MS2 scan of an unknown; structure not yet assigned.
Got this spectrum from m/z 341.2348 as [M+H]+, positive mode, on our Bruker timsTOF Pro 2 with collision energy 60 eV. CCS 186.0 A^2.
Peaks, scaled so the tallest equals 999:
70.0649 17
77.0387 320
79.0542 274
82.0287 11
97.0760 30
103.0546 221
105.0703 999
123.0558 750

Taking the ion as [M+H]+, the neutral mass is 341.2348 - 1.0073 = 340.2275 Da.
Entry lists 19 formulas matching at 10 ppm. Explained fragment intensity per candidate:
C17H29FN4O2 +0.2 ppm, 100%
C18H33N2O2P -1.3 ppm, 100%
C20H28N4O +3.6 ppm, 100%
C17H32N4OS -6.3 ppm, 100%
C13H25FN10 +8.1 ppm, 100%
Coverage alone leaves C20H28N4O and C13H25FN10 tied. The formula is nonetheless C20H28N4O (+3.6 ppm, RDBE 9).
The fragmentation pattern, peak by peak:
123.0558 C6H7N2O+, loss of C14H22N2
105.0703 C8H9+, loss of C12H20N4O
103.0546 C8H7+, loss of C12H22N4O
97.0760 C5H9N2+, loss of C15H20N2O
79.0542 C6H7+, loss of C14H22N4O
77.0387 C6H5+, loss of C14H24N4O; phenyl
Proposed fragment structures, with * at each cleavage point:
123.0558 *C(=O)c1cc(C)nn1C
105.0703 *C(C)c1ccccc1
103.0546 *C(C)c1ccccc1
97.0760 *c1cc(C)nn1C
Final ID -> CCN(C(=O)c1cc(C)nn1C)C1CCN(C(C)c2ccccc2)C1 | C20H28N4O
Stereo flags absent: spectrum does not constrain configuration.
